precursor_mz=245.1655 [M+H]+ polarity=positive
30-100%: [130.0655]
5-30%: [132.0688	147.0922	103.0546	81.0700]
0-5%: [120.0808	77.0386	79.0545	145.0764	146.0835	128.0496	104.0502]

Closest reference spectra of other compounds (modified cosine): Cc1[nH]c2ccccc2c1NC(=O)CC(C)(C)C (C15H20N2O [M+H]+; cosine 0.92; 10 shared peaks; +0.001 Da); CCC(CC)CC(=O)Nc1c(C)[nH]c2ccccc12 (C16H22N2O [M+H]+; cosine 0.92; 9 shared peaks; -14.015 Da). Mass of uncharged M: 244.1576. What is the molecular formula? C15H20N2O. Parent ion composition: C15H21N2O+. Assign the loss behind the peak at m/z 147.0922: C6H10O. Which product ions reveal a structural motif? 77.0386 = phenyl. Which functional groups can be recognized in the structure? amide, benzene ring, indole. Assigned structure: Cc1[nH]c2ccccc2c1NC(=O)CCC(C)C. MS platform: Bruker timsTOF Pro 2. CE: 40 eV. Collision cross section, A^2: 161.3.
